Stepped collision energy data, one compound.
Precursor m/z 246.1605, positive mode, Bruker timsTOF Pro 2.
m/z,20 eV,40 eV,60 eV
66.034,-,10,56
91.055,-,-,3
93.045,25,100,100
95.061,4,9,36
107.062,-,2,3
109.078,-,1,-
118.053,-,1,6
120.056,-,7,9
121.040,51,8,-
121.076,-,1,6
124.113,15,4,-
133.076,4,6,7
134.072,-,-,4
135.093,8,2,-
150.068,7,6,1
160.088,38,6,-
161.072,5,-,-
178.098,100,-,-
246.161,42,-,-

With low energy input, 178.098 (C9H12N3O+) is the prominent product ion; with high energy input, 93.045 (C5H5N2+) is.
- Fragmented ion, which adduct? [M+H]+
- Which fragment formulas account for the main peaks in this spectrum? 178.098 C9H12N3O+; 160.088 C9H10N3+; 124.113 C8H14N+; 121.040 C6H5N2O+; 95.061 C5H7N2+; 93.045 C5H5N2+; 66.034 C4H4N+
- Formula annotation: C14H19N3O
- Inferred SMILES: Cc1cnc(C(=O)N(C2CCCC2)C2CC2)cn1
